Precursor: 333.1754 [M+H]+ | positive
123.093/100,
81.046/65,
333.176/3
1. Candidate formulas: C17H24N4OS (+3.1 ppm), C11H26F2N4O3S (-3.7 ppm), C16H28O5S (+7.2 ppm), C10H21FN10S (+7.8 ppm); 35 CHNOPSFCl formulas within 10 ppm
2. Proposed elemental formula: C17H24N4OS
3. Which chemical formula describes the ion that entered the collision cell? C17H25N4OS+
4. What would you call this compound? 1-{[1-(propan-2-yl)-1H-pyrazol-4-yl]methyl}-4-(thiophene-3-carbonyl)-1,4-diazepane
5. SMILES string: CC(C)n1cc(CN2CCCN(C(=O)c3ccsc3)CC2)cn1
6. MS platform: Bruker timsTOF Pro 2
7. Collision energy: stepped 20/40/60 eV
8. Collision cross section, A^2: 181.0
